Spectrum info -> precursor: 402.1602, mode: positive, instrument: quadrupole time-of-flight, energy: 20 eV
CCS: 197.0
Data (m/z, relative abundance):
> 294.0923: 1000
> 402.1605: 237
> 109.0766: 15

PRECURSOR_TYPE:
[M+H]+
Anyone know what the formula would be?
C19H23N5O3S
What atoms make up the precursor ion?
C19H24N5O3S+
Functional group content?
amide, sulfonamide, benzene ring, pyridine, imidazole
Title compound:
3-[5-(dimethylsulfamoyl)-1-methyl-1H-1,3-benzodiazol-2-yl]-N-(3-methylpyridin-2-yl)propanamide
Which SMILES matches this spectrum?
Cc1cccnc1NC(=O)CCc1nc2cc(S(=O)(=O)N(C)C)ccc2n1C
